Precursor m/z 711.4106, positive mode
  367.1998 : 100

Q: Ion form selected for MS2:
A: [2M+Na]+
Q: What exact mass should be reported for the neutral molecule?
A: 344.2100
Q: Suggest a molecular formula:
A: C20H28N2O3
Q: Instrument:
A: Bruker timsTOF Pro 2
Q: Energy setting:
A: 40 eV
Q: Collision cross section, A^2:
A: 268.5
